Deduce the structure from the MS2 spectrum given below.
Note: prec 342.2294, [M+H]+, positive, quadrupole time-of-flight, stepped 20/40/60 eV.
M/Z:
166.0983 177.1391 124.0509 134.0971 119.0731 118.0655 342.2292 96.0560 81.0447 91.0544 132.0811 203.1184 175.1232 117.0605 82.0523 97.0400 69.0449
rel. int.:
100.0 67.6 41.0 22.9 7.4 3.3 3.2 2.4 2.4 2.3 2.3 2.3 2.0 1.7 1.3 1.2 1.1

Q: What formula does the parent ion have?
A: C19H28N5O+
Q: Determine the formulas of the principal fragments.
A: 177.1391 C11H17N2+; 166.0983 C8H12N3O+; 134.0971 C9H12N+; 124.0509 C5H6N3O+; 119.0731 C8H9N+; 118.0655 C8H8N+
Q: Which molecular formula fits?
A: C19H27N5O
Q: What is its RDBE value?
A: 9
Q: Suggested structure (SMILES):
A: Cc1ccccc1N1CCN(C(=O)Nc2cn(C)nc2C(C)C)CC1
Q: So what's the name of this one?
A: N-[1-methyl-3-(propan-2-yl)-1H-pyrazol-4-yl]-4-(2-methylphenyl)piperazine-1-carboxamide
